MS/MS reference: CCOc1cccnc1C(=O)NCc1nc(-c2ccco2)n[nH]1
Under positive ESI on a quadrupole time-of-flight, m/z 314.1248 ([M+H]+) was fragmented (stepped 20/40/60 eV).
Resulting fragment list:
strong (>30%): 314.125 [C15H16N5O3+] 150.056 [C8H8NO2+] 148.051 [C7H6N3O+] 122.061 [C7H8NO+]
medium (5-30%): 296.116 [C15H14N5O2+] 149.072 [C8H9N2O+] 121.040 [C6H5N2O+] 104.051 [C7H6N+] 94.066 [C6H8N+] 94.030 [C5H4NO+] 78.035 [C5H4N+] 77.040
weak (<5%): 167.082 [C8H11N2O2+] 165.077 [C7H9N4O+] 132.045 [C8H6NO+] 93.059 [C6H7N+]
Ion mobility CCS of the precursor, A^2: 172.2
